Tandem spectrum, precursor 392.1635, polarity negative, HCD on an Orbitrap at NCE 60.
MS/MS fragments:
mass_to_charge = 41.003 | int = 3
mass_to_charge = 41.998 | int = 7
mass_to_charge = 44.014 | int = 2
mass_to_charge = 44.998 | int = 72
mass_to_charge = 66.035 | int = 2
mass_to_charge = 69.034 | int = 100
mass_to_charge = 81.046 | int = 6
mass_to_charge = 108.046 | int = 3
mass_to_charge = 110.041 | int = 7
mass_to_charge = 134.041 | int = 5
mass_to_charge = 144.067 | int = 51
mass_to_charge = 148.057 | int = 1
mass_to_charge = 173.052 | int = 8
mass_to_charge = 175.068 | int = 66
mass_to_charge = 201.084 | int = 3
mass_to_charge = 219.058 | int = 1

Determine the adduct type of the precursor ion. [M+HCOO]-
Neutral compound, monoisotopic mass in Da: 347.1645
Which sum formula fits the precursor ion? C19H23FN3O5-
Annotated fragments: 201.084 C12H10FN2-, 175.068 C10H8FN2-, 173.052 C10H6FN2-, 144.067 C6H10NO3-, 81.046 C4H5N2-, 69.034 C4H5O-, 41.998 CNO-
Deduce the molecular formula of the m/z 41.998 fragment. CNO-
Proposed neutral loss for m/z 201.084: C7H13NO5
Key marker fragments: 41.998 = cyanate
Best-fit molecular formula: C18H22FN3O3
IHD? 9
Contained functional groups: amide; alcohol; benzene ring; pyrazole; aryl fluoride
Resolved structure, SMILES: Cc1c(C(C)NC(=O)C2(O)CCOCC2)cnn1-c1ccc(F)cc1
